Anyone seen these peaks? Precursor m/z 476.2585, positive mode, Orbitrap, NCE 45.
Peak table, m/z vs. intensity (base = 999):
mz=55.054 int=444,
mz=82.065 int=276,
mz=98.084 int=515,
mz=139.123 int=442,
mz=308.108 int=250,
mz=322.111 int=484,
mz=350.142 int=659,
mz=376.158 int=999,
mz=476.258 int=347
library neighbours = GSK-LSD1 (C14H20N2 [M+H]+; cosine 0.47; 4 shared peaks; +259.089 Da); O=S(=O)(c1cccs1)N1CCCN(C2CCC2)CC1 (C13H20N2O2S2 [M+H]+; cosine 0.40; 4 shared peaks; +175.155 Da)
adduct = [M+H]+
neutral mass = 475.2496
candidate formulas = C17H37Cl2F2N9 (-1.0 ppm), C26H30FN7O (+3.4 ppm), C16H37N5O11 (+4.8 ppm); 72 CHNOPSFCl formulas within 5 ppm
formula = C26H30FN7O
fragments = 376.158 C21H19FN5O+; 350.142 C19H17FN5O+; 322.111 C17H13FN5O+; 139.123 C8H15N2+; 98.084 C5H10N2+; 82.065 C5H8N+; 55.054 C4H7+
groups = methoxy; tertiary amine; benzene ring; pyridine; piperidine; piperazine; pyrazole
smiles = COc1cc2c(-c3cnn4cc(N5CCC(N6CCN(C)CC6)CC5)cnc34)ccnc2cc1F
name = ALK2-IN-4
